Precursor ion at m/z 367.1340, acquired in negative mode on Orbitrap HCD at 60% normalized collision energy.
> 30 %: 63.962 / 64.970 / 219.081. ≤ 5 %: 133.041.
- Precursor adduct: [M-H]-
- Predicted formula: C17H24N2O5S
- Give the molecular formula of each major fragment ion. 219.081 C8H15N2O3S-, 64.970 HO2S-, 63.962 O2S-
- functional_groups: carboxylic acid, tertiary amine, sulfonamide, benzene ring, piperidine, morpholine
- Compound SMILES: Cc1cc(S(=O)(=O)N2CCC3OCCN(C)C3C2)cc(C(=O)O)c1C
- What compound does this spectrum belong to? 2,3-dimethyl-5-({4-methyl-octahydro-2H-pyrido[4,3-b][1,4]oxazin-6-yl}sulfonyl)benzoic acid
